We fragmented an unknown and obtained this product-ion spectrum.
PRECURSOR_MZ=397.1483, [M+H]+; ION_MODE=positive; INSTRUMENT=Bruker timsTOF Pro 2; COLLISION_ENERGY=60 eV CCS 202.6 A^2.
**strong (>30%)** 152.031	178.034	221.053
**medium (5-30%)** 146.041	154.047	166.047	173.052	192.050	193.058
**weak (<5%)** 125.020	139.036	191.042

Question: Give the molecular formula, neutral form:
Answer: C21H18F2N4O2
Question: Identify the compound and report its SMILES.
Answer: Cc1cc(C(=O)Nc2ccc3c(c2)C(=O)N(C)CC3)nn1-c1ccc(F)cc1F
